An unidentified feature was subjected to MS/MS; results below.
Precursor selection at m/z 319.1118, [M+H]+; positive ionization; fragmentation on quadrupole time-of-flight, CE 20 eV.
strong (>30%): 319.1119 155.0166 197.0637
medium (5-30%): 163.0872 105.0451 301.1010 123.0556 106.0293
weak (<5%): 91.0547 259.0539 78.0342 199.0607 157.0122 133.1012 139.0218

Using [M+H]+, the arithmetic 319.1118 - 1.0073 gives 318.1045 Da for M.
There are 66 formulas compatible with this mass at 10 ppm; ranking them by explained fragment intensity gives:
C16H18N2O3S +2.2 ppm, 97%
C10H19N6O2PS +5.5 ppm, 97%
C14H12F2N6O +1.4 ppm, 94%
C13H19FN2O4S -1.4 ppm, 92%
Fragment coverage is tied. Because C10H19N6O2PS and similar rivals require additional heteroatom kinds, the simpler C16H18N2O3S is chosen (+2.2 ppm; RDBE 9).
Annotated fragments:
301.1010 C16H17N2O2S+, loss of water (H2O)
197.0637 C10H13O2S+, loss of C6H6N2O
163.0872 C9H11N2O+, loss of C7H8O2S
155.0166 C7H7O2S+, loss of C9H12N2O
105.0451 C6H5N2+, loss of C10H14O3S
Substructure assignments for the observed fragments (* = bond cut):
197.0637 *C(C)CS(=O)(=O)c1ccc(C)cc1
163.0872 *CC(C)NC(=O)c1ccccn1
155.0166 *S(=O)(=O)c1ccc(C)cc1
Result: N-[1-(4-methylbenzenesulfonyl)propan-2-yl]pyridine-2-carboxamide | C16H18N2O3S | Cc1ccc(S(=O)(=O)CC(C)NC(=O)c2ccccn2)cc1
